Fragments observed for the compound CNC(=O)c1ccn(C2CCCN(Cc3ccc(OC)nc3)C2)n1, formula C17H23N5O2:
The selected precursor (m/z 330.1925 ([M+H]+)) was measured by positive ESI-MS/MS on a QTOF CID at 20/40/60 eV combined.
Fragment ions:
minor (up to 5%): m/z 84.0811 [C5H10N+] / 93.0578 [C6H7N+] / 207.1240 [C10H15N4O+]
moderate (5 to 30%): m/z 94.0657 [C6H8N+] / 205.1340 [C12H17N2O+] / 330.1929 [C17H24N5O2+]
major (over 30%): m/z 122.0609 [C7H8NO+]
CCS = 181.1
